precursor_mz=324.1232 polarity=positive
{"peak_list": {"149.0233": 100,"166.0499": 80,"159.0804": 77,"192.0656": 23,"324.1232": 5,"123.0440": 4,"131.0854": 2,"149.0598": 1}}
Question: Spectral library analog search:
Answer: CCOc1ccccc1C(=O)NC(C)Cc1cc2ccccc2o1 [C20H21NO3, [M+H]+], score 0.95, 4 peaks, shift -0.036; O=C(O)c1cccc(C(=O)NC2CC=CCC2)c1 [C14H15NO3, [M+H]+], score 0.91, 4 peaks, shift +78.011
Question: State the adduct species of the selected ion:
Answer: [M+H]+
Question: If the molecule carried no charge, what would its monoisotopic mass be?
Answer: 323.1158
Question: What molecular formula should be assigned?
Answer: C19H17NO4
Question: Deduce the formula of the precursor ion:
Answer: C19H18NO4+
Question: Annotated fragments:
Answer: 166.0499 C8H8NO3+, 159.0804 C11H11O+, 149.0233 C8H5O3+
Question: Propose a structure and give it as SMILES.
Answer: CC(Cc1cc2ccccc2o1)NC(=O)c1ccc2c(c1)OCO2
Question: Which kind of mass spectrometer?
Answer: Orbitrap ID-X
Question: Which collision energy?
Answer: NCE 20%
